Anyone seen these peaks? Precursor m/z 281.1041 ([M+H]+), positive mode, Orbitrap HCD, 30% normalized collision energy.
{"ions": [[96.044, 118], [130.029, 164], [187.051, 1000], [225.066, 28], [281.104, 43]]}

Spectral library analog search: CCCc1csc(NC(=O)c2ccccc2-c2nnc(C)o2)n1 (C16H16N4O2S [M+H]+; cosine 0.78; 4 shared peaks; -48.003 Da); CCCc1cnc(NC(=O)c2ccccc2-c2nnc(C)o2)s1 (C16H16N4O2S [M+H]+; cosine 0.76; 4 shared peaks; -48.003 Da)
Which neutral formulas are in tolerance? C12H13FN4O3 (-1.2 ppm), C8H17F4N2O2P (+1.6 ppm), C15H12N4O2 (+2.8 ppm); 16 CHNOPSFCl formulas within 5 ppm
Formula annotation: C15H12N4O2
PRECURSOR_FORMULA: C15H13N4O2+
Please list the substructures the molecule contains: amide; benzene ring; pyridine
Putative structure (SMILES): Cc1noc(-c2ccccc2C(=O)Nc2ccncc2)n1
